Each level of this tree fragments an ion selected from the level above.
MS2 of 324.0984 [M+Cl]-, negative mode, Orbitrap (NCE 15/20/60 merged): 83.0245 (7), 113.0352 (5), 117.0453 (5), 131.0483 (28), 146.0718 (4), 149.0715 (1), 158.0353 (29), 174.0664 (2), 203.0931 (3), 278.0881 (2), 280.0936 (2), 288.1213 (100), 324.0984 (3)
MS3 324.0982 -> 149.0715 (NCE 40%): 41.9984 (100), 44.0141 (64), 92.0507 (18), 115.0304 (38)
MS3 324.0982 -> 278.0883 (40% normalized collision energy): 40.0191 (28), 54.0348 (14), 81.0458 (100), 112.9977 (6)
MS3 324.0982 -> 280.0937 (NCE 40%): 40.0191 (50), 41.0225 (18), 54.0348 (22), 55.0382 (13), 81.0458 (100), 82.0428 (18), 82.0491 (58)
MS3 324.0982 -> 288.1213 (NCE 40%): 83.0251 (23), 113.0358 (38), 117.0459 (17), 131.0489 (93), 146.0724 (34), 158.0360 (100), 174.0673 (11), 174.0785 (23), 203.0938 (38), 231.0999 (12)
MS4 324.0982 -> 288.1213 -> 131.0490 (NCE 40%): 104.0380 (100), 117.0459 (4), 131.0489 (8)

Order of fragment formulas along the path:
C12H15ClN7O2- -(C4H6ClN5O)-> C8H9N2O-
C12H15ClN7O2- -(ClH)-> C12H14N7O2-
formula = C12H15N7O2
smiles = Cn1nnnc1-c1cccc(NC(=O)CNC(=O)CN)c1
